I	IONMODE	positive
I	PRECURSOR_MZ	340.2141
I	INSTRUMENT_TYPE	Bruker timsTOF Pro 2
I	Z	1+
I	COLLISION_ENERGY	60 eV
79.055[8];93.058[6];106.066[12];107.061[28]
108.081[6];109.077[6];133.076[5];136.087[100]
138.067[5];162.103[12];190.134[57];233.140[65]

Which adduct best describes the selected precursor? [M+H]+
Monoisotopic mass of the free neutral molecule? 339.2059
Fragment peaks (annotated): 233.140 C12H17N4O+, 190.134 C11H16N3+, 136.087 C7H10N3+
Deduce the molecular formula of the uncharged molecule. C19H25N5O
So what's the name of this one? N-[1-(2,6-dimethylpyrimidin-4-yl)piperidin-4-yl]-6-ethylpyridine-2-carboxamide
2D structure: CCc1cccc(C(=O)NC2CCN(c3cc(C)nc(C)n3)CC2)n1
